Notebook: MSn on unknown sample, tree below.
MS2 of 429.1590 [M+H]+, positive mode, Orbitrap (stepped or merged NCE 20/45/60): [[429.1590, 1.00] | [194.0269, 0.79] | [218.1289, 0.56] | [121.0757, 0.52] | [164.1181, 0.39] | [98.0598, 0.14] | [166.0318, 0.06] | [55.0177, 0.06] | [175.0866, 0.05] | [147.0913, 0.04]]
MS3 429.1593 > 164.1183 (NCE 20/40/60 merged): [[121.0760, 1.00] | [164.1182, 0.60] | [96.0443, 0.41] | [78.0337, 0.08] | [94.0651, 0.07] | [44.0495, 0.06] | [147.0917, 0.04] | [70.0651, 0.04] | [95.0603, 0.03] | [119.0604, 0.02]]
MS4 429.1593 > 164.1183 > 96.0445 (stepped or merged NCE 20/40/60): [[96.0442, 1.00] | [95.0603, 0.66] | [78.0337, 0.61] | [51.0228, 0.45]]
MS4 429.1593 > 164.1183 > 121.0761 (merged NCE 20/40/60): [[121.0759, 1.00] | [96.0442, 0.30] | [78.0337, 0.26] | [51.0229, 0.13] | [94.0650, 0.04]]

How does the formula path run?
C21H25N4O4S+ -(C12H11NO4S)-> C9H14N3+ -(C2H5N)-> C7H9N2+
FORMULA	C21H24N4O4S
NAME	1-METHYL-5-{3-OXO-3-[4-(PYRIDIN-2-YL)PIPERAZIN-1-YL]PROPANESULFONYL}-2,3-DIHYDRO-1H-INDOL-2-ONE
SMILES	CN1C(=O)Cc2cc(S(=O)(=O)CCC(=O)N3CCN(c4ccccn4)CC3)ccc21
